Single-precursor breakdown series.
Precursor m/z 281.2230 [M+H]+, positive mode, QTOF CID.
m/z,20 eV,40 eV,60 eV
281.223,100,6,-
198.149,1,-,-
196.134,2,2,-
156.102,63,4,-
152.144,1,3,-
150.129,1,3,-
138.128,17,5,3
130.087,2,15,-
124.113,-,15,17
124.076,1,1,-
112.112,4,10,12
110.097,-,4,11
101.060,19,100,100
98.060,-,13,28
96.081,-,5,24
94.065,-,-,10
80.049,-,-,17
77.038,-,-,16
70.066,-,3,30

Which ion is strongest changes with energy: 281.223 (C16H29N2O2+) at the low end, 101.060 (C5H9O2+) at the high end.
Fragmentation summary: 156.102 C8H14NO2+; 138.128 C9H16N+; 130.087 C6H12NO2+; 124.113 C8H14N+; 112.112 C7H14N+; 110.097 C7H12N+; 101.060 C5H9O2+; 98.060 C5H8NO+
Molecular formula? C16H28N2O2
Top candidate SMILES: COC(=O)CCCN1CCC2C(CCCN2C2CC2)C1
